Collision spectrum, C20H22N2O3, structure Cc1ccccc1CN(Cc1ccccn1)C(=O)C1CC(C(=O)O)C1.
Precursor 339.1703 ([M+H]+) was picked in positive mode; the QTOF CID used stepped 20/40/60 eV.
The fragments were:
- INTENSE, > 30 %: 105.070 [C8H9+]
- MODERATE, 5–30 %: 339.171 [C20H23N2O3+]; 103.055 [C8H7+]; 79.055 [C6H7+]; 77.039 [C6H5+]
- FAINT, ≤ 5 %: 321.161 [C20H21N2O2+]; 213.139 [C14H17N2+]
